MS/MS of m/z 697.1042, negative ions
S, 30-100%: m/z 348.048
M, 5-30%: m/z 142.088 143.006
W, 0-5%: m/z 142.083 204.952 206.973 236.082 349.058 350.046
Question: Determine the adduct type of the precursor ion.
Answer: [2M-H]-
Question: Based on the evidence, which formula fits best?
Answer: C14H17ClFNO4S
Question: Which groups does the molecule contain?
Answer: carboxylic acid, sulfonamide, benzene ring, piperidine, aryl fluoride, aryl chloride
Question: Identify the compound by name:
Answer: 1-[(2-chloro-6-fluorophenyl)methanesulfonyl]-3-methylpiperidine-4-carboxylic acid
Question: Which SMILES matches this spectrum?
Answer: CC1CN(S(=O)(=O)Cc2c(F)cccc2Cl)CCC1C(=O)O
Question: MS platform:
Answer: Bruker timsTOF Pro 2
Question: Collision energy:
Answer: stepped 20/40/60 eV
Question: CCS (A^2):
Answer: 241.8
